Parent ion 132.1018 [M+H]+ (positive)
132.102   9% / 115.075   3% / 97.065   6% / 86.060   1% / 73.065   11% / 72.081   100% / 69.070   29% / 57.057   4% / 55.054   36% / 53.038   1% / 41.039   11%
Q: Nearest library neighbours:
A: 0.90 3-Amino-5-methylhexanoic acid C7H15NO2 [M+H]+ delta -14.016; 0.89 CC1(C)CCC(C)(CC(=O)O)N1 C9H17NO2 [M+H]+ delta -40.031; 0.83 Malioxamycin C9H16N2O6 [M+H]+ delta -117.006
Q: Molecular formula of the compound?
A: C6H13NO2
Q: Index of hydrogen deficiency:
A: 1
Q: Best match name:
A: 3-amino-4-methylpentanoic acid
Q: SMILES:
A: CC(C)C(N)CC(=O)O
Q: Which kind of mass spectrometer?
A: Orbitrap ID-X
Q: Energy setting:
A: stepped or merged NCE 15/20/30/60
